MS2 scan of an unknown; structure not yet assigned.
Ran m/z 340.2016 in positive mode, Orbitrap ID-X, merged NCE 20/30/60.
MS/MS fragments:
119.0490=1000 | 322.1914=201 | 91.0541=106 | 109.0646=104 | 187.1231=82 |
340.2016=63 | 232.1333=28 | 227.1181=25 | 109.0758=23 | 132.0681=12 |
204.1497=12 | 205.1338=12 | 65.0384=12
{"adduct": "[M+H]+", "neutral_mass": "339.1947", "fragments": "322.1914 C20H24N3O+, 119.0490 C8H7O+, 91.0541 C7H7+", "neutral_losses": "H2O (water) to 322.1914", "formula": "C20H25N3O2", "rdbe": "10", "groups": "amide; aniline nitrogen; benzene ring", "smiles": "Cc1ccc(C(=O)NCCCCCC(=O)Nc2ccccc2N)cc1"}
